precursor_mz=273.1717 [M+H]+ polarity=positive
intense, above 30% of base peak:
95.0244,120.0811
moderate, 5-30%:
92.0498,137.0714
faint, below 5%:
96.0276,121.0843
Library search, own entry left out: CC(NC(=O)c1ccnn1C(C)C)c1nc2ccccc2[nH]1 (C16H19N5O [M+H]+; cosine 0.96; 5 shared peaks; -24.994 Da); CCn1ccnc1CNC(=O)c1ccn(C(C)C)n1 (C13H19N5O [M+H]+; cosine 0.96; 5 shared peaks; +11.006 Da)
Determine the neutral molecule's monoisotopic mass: 272.1637
Elemental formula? C15H20N4O
What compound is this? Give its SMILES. Cc1cccnc1CCNC(=O)c1ccn(C(C)C)n1
MS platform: Bruker timsTOF Pro 2
CE: 40 eV
CCS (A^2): 168.4
